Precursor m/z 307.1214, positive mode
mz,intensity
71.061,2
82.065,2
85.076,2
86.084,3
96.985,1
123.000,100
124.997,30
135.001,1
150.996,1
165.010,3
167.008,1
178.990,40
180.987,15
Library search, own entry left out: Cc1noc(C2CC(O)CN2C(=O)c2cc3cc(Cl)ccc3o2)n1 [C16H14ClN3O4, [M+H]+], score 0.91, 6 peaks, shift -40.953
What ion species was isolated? [M+H]+
So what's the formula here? C16H19ClN2O2
Annotate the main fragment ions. 178.990 C9H4ClO2+; 123.000 C7H4Cl+; 86.084 C4H10N2+
Proposed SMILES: O=C(c1cc2cc(Cl)ccc2o1)N1CC(C)C(N(C)C)C1
Which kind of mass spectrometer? Bruker timsTOF Pro 2
Which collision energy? 60 eV
Collision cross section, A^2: 179.1
